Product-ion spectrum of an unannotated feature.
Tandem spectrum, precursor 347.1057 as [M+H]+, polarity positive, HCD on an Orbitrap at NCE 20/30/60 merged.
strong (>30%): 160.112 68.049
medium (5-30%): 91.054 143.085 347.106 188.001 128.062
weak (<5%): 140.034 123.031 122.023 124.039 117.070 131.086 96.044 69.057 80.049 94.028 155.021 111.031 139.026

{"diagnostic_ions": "91.054 = benzyl/tropylium", "formula": "C17H18N2O4S", "rdbe": "10", "smiles": "N1(S(=O)(=O)c2cncc(C(=O)O)c2)CCC(Cc2ccccc2)C1"}
